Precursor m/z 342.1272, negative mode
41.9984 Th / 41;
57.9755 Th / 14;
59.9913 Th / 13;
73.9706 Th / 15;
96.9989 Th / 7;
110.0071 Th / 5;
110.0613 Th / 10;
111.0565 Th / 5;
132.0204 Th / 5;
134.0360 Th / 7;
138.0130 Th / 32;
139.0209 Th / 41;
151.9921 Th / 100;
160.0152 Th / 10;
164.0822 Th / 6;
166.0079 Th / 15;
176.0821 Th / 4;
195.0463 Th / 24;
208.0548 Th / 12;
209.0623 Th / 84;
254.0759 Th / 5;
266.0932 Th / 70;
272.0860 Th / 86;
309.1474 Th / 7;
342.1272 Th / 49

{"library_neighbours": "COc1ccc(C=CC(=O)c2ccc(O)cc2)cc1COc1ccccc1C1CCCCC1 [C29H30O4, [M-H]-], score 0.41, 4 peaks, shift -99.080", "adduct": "[M-H]-", "candidate_formulas": "C12H24Cl2FN5O (+0.8 ppm), C18H21N3O2S (-2.8 ppm), C9H20F2N7O3P (+3.3 ppm), C18H18F5N (-4.3 ppm), C26H17N (-4.7 ppm); 31 CHNOPSFCl formulas within 5 ppm", "formula": "C18H21N3O2S", "precursor_ion": "C18H20N3O2S-", "fragments": "272.0860 C14H14N3OS-; 151.9921 C5H2N3OS-; 139.0209 C5H5N3S-; 138.0130 C5H4N3S-; 41.9984 CNO-", "diagnostic_ions": "41.9984 = cyanate", "rdbe": "10", "smiles": "Cc1ccc(C(=O)CSc2ccc(NC(=O)C(C)C)nn2)c(C)c1", "instrument": "Orbitrap ID-X, MSn scans merged into one pseudo-MS2", "collision_energy": "stepped or merged NCE 20/30/40/60"}
